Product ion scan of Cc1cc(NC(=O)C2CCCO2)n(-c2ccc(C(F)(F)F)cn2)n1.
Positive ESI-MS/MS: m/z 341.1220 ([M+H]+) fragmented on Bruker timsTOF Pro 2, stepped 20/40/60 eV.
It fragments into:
71.0492 ... 331 C4H7O+, 135.0297 ... 33, 146.0217 ... 31 C6H3F3N+, 162.0404 ... 61, 175.0490 ... 40 C9H7N2O2+, 202.0589 ... 26, 226.0590 ... 24 C10H7F3N3+, 243.0858 ... 1000 C10H10F3N4+, 341.1224 ... 419 C15H16F3N4O2+
Collision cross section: 175.2
